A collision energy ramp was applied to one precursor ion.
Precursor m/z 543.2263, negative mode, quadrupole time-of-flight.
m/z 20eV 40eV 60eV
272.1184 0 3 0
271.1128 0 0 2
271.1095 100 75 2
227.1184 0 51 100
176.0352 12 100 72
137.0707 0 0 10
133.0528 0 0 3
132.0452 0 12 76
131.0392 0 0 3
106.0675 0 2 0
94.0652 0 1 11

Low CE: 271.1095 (C15H15N2O3-) most intense. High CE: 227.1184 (C14H15N2O-) most intense.
Adduct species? [2M-H]-. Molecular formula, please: C15H16N2O3. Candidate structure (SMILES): Cc1ccc(NC(=O)C2(C#N)CCCC2)cc1C(=O)O.
